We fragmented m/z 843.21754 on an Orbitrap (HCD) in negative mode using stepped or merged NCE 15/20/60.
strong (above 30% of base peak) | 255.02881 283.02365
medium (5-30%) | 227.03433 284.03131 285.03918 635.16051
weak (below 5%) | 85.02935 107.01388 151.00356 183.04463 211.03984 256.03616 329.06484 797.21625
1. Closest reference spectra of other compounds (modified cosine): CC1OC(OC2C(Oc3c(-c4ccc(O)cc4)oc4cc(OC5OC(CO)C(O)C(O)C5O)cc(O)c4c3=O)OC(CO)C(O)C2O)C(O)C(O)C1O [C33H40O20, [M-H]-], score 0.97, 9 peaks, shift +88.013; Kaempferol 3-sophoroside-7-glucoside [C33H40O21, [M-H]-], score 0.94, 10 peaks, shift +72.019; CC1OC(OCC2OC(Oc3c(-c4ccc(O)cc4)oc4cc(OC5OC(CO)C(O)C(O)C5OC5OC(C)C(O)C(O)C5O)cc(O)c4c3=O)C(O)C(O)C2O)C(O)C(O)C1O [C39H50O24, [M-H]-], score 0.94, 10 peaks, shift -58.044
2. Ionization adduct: [M+HCOO]-
3. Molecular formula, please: C35H42O21
4. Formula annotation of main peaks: 284.03131 C15H8O6-; 283.02365 C15H7O6-; 255.02881 C14H7O5-
5. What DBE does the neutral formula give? 15
6. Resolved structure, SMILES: CC(=O)OCC1OC(Oc2c(-c3ccc(O)cc3)oc3cc(OC4OC(CO)C(O)C(O)C4O)cc(O)c3c2=O)C(OC2OC(C)C(O)C(O)C2O)C(O)C1O
